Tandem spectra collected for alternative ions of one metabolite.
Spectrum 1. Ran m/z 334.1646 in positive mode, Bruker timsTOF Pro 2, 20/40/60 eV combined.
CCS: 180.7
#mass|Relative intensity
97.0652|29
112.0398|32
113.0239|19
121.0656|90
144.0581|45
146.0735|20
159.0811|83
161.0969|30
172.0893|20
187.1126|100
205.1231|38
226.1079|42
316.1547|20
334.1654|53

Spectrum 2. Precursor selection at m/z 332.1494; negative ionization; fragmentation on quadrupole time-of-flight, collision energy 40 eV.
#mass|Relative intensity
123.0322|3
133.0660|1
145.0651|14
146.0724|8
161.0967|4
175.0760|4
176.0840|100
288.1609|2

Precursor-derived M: 333.1573 from 334.1646 as [M+H]+; 333.1567 from 332.1494 as [M-H]-.
- MolecularFormula: C18H23NO5
- Which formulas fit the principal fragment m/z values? from the [M+H]+ precursor, 226.1079 C11H16NO4+; 187.1126 C13H15O+; 159.0811 C11H11O+; 144.0581 C10H8O+; 121.0656 C8H9O+
- Enter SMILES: COc1ccc(C2(CNC(=O)C3CC3C(=O)O)CCOCC2)cc1
